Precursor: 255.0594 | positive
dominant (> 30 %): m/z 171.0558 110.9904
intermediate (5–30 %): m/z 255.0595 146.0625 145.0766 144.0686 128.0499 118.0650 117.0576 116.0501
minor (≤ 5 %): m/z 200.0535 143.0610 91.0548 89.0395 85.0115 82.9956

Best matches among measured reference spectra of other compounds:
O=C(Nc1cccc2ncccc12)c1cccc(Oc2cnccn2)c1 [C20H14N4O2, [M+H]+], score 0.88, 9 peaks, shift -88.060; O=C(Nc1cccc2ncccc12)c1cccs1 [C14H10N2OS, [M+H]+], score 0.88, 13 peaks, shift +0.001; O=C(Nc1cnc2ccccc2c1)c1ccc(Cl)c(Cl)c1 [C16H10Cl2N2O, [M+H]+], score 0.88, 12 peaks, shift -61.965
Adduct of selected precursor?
[M+H]+
So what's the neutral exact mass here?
254.0514
What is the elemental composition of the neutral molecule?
C14H10N2OS
Annotate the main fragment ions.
171.0558 C10H7N2O+, 145.0766 C9H9N2+, 110.9904 C5H3OS+
Can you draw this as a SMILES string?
c1ccc(C(=O)Nc2cnc3ccccc3c2)s1
Which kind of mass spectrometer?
Bruker timsTOF Pro 2
Collision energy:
40 eV
CCS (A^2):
157.8
